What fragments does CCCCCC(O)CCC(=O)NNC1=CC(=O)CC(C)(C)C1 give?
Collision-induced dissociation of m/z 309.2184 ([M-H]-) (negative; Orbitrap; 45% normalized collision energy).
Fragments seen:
30-100%: 122.0602; 137.0835; 138.0913; 153.1021
5-30%: 41.9980; 71.0131; 72.0448; 81.0212; 152.0705
0-5%: 57.0339; 99.0807; 112.0759; 121.0524; 154.1225; 172.1331; 309.2164
